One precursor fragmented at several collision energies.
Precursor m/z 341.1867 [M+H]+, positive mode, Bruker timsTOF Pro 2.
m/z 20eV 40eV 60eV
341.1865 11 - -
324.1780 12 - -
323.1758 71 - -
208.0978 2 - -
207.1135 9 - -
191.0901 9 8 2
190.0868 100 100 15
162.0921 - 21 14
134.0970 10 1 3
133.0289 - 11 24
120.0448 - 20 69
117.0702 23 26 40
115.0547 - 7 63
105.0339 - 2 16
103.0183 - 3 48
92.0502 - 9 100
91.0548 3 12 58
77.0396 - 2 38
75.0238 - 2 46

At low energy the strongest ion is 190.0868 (C11H12NO2+), but at high energy 92.0502 (C6H6N+) outgrows it.
- Neutral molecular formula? C20H24N2O3
- Any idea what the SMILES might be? CCCNC(=O)c1cccc(C(=O)NCC(O)Cc2ccccc2)c1
